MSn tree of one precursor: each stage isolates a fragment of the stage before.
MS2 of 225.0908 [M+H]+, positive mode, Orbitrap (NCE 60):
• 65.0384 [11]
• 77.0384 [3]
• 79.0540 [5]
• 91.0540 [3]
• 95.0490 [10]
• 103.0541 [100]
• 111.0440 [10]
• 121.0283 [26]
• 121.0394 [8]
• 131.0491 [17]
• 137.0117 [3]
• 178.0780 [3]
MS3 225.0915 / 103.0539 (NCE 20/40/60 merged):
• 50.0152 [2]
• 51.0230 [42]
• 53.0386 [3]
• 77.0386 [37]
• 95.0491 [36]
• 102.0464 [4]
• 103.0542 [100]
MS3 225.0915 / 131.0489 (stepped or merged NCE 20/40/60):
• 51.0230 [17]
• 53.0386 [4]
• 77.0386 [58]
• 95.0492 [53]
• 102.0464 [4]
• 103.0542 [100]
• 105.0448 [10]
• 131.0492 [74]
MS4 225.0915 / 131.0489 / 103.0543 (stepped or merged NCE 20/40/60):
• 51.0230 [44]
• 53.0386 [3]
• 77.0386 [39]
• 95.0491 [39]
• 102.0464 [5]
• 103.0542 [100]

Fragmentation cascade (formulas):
C15H13O2+, minus C7H6O2 gives C8H7+
C15H13O2+, minus C6H6O gives C9H7O+, minus CO gives C8H7+
{"formula": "C15H12O2", "name": "4'-Hydroxychalcone", "smiles": "c1cc(O)ccc1C(=O)C=Cc1ccccc1"}
